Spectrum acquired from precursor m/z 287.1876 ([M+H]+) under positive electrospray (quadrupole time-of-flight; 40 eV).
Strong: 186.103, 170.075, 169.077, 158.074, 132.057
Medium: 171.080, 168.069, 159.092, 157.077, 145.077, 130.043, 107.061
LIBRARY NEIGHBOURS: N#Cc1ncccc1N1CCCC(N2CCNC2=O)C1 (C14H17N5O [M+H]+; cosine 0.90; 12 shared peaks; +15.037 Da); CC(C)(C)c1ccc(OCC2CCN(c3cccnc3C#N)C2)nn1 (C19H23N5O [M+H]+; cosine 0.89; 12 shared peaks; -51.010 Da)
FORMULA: C16H22N4O
PRECURSOR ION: C16H23N4O+
FRAGMENTS: 186.103 C11H12N3+; 169.077 C11H9N2+; 132.057 C7H6N3+
GROUPS: tertiary amine, nitrile, pyridine, piperidine, morpholine
SMILES: CC1CN(C2CCN(c3cccnc3C#N)CC2)CCO1
